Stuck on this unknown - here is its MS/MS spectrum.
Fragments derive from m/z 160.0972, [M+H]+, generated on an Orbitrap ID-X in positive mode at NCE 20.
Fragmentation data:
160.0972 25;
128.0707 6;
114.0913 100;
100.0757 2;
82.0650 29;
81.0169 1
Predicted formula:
C7H13NO3
Report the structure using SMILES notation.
COC1CC(C(=O)O)N(C)C1
So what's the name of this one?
(2S,4S)-4-Methoxy-1-methylpyrrolidine-2-carboxylic acid
